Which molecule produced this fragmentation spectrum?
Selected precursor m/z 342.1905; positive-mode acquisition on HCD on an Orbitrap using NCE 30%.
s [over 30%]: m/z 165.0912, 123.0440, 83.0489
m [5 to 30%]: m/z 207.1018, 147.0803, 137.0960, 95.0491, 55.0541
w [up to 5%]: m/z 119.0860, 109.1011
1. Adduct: [M+NH4]+
2. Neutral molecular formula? C17H24O6
3. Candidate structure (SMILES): CC=C(C)C(=O)OC1C=C(CO)C(=O)C(OC(C)=O)C1C(C)C
